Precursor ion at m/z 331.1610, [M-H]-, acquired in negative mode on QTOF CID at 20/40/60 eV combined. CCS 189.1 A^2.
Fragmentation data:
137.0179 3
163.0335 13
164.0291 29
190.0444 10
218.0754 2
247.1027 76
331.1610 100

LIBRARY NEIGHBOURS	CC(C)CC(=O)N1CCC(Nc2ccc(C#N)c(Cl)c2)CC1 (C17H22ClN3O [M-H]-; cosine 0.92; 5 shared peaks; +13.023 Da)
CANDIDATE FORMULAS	C14H25FN4O2S (+0.2 ppm), C9H26ClFN8S (+2.7 ppm), C17H24N4OS (+3.6 ppm); 34 CHNOPSFCl formulas within 10 ppm
FORMULA	C17H24N4OS
PRECURSOR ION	C17H23N4OS-
SMILES	Cc1csc2ncnc(NC3CCN(C(=O)CC(C)C)CC3)c12
